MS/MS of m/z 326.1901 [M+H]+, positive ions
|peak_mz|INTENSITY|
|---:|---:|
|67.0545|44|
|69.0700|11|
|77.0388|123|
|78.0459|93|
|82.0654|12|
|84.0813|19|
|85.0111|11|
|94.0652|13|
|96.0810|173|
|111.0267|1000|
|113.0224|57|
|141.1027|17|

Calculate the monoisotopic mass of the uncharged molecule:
325.1824
Molecular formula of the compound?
C16H27N3O2S
Groups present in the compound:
amide, alcohol, tertiary amine, pyrrolidine, thiophene
Predicted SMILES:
Cc1ccc(CNC(=O)CN2CCC(N(C)CCO)C2C)s1
Instrument:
Bruker timsTOF Pro 2
Which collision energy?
60 eV
CCS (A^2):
177.6
